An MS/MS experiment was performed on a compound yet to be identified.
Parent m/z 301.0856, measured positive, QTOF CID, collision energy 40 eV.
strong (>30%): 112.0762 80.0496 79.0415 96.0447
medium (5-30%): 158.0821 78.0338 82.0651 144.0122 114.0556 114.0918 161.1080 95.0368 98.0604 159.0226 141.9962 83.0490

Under [M+H]+, neutral M equals 301.0856 - 1.0073 = 300.0783 Da.
Of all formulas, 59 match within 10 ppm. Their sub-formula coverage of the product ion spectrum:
C12H16N2O5S +1.1 ppm, 100%
C11H14FN4O3P -1.4 ppm, 100%
C14H13N4O2P +2.4 ppm, 92%
C7H11F3N6O4 -3.5 ppm, 94%
C8H15F2N4O4P -5.2 ppm, 98%
Parsimony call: C12H16N2O5S (+1.1 ppm, RDBE 6) beats C11H14FN4O3P, which covers the fragments equally but needs more heteroatom kinds.
Major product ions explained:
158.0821 C7H12NO3+, loss of C5H5NO2S
112.0762 C6H10NO+, loss of C6H7NO4S
96.0447 C5H6NO+, loss of C7H11NO4S
80.0496 C5H6N+, loss of C7H11NO5S
79.0415 C5H5N+, loss of C7H12NO5S
On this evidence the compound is 2-(methoxymethyl)-1-(pyridine-3-sulfonyl)pyrrolidine-2-carboxylic acid (C12H16N2O5S), SMILES C1(COC)(C(=O)O)CCCN1S(=O)(=O)c1cccnc1.
